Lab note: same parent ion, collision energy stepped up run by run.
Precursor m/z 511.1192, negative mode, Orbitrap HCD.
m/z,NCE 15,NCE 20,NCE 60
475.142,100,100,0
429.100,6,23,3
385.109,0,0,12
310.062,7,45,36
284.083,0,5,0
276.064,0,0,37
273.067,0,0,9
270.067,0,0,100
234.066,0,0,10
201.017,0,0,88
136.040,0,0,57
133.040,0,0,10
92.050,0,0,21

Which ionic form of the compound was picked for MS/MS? [M+Cl]-. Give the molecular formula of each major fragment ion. 475.142 C25H20FN4O5-, 429.100 C23H14FN4O4-, 92.050 C6H6N-. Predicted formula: C25H21FN4O5. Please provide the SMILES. CCOC(=O)c1ccccc1NC(=O)Cn1c(=O)n(Cc2ccc(F)cc2)c(=O)c2ncccc21.
